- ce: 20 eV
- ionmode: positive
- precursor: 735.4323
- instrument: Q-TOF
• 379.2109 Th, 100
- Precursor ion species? [2M+Na]+
- Monoisotopic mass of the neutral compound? 356.2212
- Which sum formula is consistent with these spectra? C20H28N4O2
